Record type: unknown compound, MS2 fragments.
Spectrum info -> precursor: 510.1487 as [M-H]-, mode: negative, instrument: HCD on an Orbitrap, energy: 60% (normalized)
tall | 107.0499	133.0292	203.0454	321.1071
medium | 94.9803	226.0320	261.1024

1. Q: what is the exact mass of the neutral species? 511.1566
2. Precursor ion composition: C29H24N3O4S-
3. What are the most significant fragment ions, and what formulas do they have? 321.1071 C19H17N2OS-, 133.0292 C8H5O2-, 107.0499 C7H7O-
4. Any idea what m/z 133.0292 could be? C8H5O2-
5. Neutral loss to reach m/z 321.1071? C10H7NO3
6. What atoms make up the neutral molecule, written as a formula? C29H25N3O4S
7. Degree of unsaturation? 19
8. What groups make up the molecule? amide, benzene ring, thiazole
9. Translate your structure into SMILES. Cc1ccccc1C(=O)N1CCc2cc(-c3nc(NC(=O)Cc4ccc5c(c4)OCO5)sc3C)ccc21
